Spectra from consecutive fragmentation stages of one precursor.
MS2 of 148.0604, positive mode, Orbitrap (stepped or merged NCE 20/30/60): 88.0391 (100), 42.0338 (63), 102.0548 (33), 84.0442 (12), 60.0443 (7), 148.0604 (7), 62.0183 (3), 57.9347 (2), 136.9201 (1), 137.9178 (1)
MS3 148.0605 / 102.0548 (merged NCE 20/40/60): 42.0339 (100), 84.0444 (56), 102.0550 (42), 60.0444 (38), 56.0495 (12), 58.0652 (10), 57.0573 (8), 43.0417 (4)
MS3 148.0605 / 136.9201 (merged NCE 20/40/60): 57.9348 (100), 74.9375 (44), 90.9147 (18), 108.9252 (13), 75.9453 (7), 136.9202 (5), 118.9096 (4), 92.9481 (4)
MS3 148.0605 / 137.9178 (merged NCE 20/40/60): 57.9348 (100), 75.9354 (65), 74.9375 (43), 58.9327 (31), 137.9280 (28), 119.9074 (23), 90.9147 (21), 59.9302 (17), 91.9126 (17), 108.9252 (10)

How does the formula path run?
C5H10NO4+, minus CH2O2 gives C4H8NO2+
ADDUCT: [M+H]+
FORMULA: C5H9NO4
NAME: N-methyl-D-aspartic acid
SMILES: CNC(CC(=O)O)C(=O)O
